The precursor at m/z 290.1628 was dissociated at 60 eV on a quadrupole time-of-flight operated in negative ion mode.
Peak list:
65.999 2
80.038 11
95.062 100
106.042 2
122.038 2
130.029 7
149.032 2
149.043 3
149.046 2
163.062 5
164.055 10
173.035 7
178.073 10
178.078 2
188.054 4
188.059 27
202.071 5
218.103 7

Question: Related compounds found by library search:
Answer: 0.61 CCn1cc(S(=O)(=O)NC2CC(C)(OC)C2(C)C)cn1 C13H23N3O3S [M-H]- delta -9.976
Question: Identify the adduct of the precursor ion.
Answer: [M-H]-
Question: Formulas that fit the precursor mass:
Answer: C14H21N5O2 (+1.9 ppm), C14H29NOS2 (+3.5 ppm), C9H22ClN9 (+4.8 ppm), C9H21F4N5O (+6.4 ppm), C13H25NO6 (+6.5 ppm); 9 CHNOPSFCl formulas within 10 ppm
Question: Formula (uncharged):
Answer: C14H21N5O2
Question: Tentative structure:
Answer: CCC1CN(c2nc3c(cnn3C)c(=O)[nH]2)C(CC)CO1
